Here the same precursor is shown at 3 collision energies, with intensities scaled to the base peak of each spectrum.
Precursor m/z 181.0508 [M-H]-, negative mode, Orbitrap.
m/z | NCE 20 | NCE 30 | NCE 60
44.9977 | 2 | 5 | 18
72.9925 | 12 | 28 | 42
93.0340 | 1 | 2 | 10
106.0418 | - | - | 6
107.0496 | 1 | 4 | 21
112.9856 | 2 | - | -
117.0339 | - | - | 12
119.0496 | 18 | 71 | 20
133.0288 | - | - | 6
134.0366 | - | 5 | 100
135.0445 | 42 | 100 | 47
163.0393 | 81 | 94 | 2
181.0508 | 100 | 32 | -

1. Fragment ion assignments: 163.0393 C9H7O3-, 135.0445 C8H7O2-, 119.0496 C8H7O-, 117.0339 C8H5O-, 107.0496 C7H7O-, 72.9925 C2HO3-, 44.9977 CHO2-
2. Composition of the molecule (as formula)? C9H10O4
3. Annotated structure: O=C(O)C(O)Cc1ccc(O)cc1
4. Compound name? (+-)-3-(4-Hydroxyphenyl)lactic acid
5. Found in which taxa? Homo sapiens
